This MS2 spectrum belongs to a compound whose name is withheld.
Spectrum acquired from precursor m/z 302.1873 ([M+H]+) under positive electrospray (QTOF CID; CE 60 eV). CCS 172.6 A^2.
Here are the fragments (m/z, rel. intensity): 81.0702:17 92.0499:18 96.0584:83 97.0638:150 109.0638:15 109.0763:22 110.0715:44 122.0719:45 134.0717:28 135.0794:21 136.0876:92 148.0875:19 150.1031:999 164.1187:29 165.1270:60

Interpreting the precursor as [M+H]+ gives M = 302.1873 - 1.0073, i.e. 301.1800 Da.
Filtering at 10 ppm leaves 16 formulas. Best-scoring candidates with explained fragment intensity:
C10H23N9S +1.0 ppm, 100%
C15H28NO3P -2.2 ppm, 100%
C17H23N3O2 +3.3 ppm, 100%
Peak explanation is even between C17H23N3O2 and C10H23N9S. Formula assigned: C17H23N3O2 (+3.3 ppm, RDBE 8).
Proposed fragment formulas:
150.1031 C8H12N3+, loss of C9H12O2
136.0876 C7H10N3+, loss of C10H14O2
122.0719 C6H8N3+, loss of C11H16O2
110.0715 C5H8N3+, loss of C12H16O2
97.0638 C6H9O+, loss of C11H15N3O
Spectrum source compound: c12nnc(COc3ccccc3OCC)n1CC(C)(C)CC2, C17H23N3O2.
